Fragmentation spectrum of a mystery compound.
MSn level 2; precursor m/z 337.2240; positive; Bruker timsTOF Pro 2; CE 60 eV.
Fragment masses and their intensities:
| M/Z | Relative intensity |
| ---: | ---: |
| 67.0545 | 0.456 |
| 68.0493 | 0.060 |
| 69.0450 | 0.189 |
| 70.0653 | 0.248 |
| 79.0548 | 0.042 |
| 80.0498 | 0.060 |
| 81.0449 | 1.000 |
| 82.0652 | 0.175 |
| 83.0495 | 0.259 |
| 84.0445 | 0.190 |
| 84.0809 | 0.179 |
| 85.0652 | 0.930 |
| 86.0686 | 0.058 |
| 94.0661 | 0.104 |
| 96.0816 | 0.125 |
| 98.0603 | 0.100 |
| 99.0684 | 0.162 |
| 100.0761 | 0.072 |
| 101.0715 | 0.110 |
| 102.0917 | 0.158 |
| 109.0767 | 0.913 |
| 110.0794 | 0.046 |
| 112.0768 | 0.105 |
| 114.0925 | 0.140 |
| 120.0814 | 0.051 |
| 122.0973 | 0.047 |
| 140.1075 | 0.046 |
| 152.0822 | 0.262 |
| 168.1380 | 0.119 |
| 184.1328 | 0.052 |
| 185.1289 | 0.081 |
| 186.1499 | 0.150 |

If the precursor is [M+H]+, then M = 337.2240 - 1.0073 = 336.2167 Da.
Elemental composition C17H28N4O3 (+1.7 ppm, RDBE 6), picked from 19 formulas within 10 ppm.
Candidate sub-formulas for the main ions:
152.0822 C7H10N3O+, loss of C10H19NO2
109.0767 C6H9N2+, loss of C11H20N2O3
85.0652 C5H9O+, loss of C12H20N4O2
83.0495 C5H7O+, loss of C12H22N4O2
81.0449 C4H5N2+, loss of C13H24N2O3
70.0653 C4H8N+, loss of C13H21N3O3
67.0545 C5H7+, loss of C12H22N4O3
Substructures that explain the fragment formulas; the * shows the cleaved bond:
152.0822 *C(=O)NC(C)Cn1cccn1
109.0767 *C(C)Cn1cccn1
81.0449 *Cn1cccn1
Conclusion: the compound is C(C(C)NC(=O)N(CC1CCCO1)CC1CCCO1)n1cccn1, formula C17H28N4O3.
